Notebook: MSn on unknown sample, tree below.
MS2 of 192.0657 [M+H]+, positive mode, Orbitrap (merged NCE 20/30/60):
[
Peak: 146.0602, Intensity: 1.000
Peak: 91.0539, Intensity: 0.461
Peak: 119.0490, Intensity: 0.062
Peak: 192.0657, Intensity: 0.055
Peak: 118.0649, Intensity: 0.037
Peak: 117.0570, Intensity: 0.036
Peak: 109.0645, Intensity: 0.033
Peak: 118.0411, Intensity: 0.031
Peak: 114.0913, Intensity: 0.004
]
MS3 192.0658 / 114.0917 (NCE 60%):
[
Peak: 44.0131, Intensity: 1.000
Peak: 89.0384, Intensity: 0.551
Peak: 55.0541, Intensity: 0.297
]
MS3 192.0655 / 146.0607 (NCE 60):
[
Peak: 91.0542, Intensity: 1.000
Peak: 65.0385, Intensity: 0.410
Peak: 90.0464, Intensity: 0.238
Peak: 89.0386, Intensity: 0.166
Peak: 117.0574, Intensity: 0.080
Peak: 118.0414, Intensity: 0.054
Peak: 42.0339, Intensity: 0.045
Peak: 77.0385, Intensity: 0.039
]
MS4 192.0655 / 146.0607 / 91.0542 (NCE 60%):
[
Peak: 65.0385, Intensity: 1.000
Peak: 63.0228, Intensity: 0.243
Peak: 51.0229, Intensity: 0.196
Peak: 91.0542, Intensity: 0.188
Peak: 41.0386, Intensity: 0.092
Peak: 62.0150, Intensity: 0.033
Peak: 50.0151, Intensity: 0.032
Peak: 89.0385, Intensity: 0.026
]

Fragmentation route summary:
C10H10NO3+, minus CH2O2 gives C9H8NO+, minus C2HNO gives C7H7+
Question: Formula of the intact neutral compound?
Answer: C10H9NO3
Question: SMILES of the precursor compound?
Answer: O=C(O)CN1Cc2ccccc2C1=O
